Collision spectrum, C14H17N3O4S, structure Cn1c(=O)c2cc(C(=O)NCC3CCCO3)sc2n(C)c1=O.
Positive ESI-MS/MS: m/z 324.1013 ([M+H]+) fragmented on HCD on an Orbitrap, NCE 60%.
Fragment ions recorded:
66.0337:6 110.0056:14 138.0004:53 159.0411:4 165.9954:100 184.0059:12 197.0377:3 223.0169:55
